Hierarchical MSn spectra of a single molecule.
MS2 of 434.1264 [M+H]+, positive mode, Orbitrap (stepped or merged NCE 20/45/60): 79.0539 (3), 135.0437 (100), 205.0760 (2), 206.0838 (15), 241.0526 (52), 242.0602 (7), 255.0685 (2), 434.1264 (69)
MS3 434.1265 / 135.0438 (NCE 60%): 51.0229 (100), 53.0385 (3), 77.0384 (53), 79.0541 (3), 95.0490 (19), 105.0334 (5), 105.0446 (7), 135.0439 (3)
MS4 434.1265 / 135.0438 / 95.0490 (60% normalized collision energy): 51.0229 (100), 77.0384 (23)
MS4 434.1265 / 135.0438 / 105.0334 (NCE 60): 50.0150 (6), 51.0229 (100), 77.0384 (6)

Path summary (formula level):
C24H21ClN3O3+, minus C16H14ClN3O gives C8H7O2+, minus C2O gives C6H7O+
C24H21ClN3O3+, minus C16H14ClN3O gives C8H7O2+, minus CH2O gives C7H5O+
- Assigned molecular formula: C24H20ClN3O3
- Which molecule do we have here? N-[(2H-1,3-BENZODIOXOL-5-YL)METHYL]-3-[2-(4-CHLOROPHENYL)IMIDAZO[1,2-A]PYRIDIN-3-YL]PROPANAMIDE
- Tentative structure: O=C(CCc1c(-c2ccc(Cl)cc2)nc2ccccn12)NCc1ccc2c(c1)OCO2
